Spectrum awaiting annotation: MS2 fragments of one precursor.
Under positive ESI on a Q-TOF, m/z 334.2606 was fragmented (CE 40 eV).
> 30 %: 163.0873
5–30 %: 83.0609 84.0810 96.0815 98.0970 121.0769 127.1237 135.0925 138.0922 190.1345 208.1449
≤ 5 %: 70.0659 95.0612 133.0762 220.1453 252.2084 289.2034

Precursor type [M+H]+; M(neutral) = 334.2606 - 1.0073 = 333.2533 Da.
With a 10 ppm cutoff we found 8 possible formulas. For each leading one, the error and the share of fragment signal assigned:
C18H31N5O +1.4 ppm, 100%
C15H32FN5O2 -2.0 ppm, 31%
C16H36N3O2P -3.6 ppm, 30%
C15H35N5OS -8.7 ppm, 30%
The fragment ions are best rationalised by C18H31N5O (delta +1.4 ppm, RDBE 6).
Taking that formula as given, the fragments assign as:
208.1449 C11H18N3O+, loss of C7H14N2
163.0873 C9H11N2O+, loss of C9H21N3
138.0922 C8H12NO+, loss of C10H20N4
135.0925 C8H11N2+, loss of C10H21N3O
127.1237 C7H15N2+, loss of C11H17N3O
121.0769 C7H9N2+, loss of C11H23N3O
98.0970 C6H12N+, loss of C12H20N4O
96.0815 C6H10N+, loss of C12H22N4O
83.0609 C4H7N2+, loss of C14H25N3O
Candidate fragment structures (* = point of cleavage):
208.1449 *C1CCC(=O)N(CC)C1c1nccn1C
138.0922 *CC1CCC(=O)N(CC)C1*
127.1237 *CNC1CCN(C)CC1
98.0970 *C1CCN(C)CC1
The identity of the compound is C1CN(C)CCC1NCC1CCC(=O)N(CC)C1c1nccn1C, formula C18H31N5O.
